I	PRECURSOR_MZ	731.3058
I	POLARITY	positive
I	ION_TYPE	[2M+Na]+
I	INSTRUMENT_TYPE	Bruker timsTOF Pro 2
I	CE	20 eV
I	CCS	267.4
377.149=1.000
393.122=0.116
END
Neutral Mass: 354.1580
Formula: C20H22N2O4
Rdbe: 11
